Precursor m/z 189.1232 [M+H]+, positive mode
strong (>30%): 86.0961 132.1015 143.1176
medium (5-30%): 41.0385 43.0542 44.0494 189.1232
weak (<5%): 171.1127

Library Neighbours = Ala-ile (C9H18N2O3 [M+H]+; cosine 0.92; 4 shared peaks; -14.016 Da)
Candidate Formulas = C8H16N2O3 (-0.9 ppm)
Formula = C8H16N2O3
Precursor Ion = C8H17N2O3+
Neutral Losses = H2O (water) to 171.1127; CH2O2 (formic acid (or H2O + CO)) to 143.1176
Smiles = CC(C)CC(NC(=O)CN)C(=O)O
Name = Glycyl-L-leucine
Instrument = Orbitrap ID-X, MSn scans merged into one pseudo-MS2
Collision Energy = merged NCE 15/20/40/60
